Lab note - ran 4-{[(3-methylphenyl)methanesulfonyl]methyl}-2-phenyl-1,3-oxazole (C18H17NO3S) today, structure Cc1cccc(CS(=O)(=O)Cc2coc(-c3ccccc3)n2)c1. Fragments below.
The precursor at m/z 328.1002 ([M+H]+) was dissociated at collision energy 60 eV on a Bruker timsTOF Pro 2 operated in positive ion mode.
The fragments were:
77.039	43
79.055	22
103.055	95
104.053	21
105.034	2
105.070	100
130.066	10
CCS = 170.8
